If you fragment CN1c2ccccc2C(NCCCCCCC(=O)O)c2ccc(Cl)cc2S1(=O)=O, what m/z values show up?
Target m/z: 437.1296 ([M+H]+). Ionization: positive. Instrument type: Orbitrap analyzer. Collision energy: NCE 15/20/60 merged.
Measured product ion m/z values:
strong (>30%): 228.058 [C14H11ClN+] 292.019 [C14H11ClNO2S+]
medium (5-30%): 120.045 122.060 165.070 [C13H9+] 193.089 226.042 [C14H9ClN+]
weak (<5%): 94.065 170.967 [C7H4ClOS+] 192.081 [C14H10N+] 213.034 246.014 [C13H9ClNS+]
